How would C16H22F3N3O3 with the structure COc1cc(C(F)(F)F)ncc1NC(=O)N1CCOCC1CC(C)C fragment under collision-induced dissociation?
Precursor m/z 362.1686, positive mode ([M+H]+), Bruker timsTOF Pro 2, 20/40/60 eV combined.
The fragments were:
144.1386 [8%] (C8H18NO+),
149.0348 [8%] (C7H5N2O2+),
156.0135 [2%] (C6H2F2N2O+),
184.0082 [3%] (C7H2F2N2O2+),
199.0318 [61%] (C8H5F2N2O2+),
219.0382 [100%] (C8H6F3N2O2+),
362.1692 [50%] (C16H23F3N3O3+)
Collision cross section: 185.4
